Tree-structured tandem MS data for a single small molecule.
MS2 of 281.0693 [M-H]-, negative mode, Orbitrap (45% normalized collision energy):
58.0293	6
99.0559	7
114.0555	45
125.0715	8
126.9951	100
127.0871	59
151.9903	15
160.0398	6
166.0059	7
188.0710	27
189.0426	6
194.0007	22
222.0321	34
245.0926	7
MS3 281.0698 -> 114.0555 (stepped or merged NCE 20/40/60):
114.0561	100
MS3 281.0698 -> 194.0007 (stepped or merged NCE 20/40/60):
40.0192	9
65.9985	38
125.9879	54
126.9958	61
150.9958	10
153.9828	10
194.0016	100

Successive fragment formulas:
C13H14ClN2O3- -(C4H9NO)-> C9H5ClNO2-
Empirical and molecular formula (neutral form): C13H15ClN2O3. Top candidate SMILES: CNC(=O)C1CCCN1C(=O)c1ccc(O)c(Cl)c1.
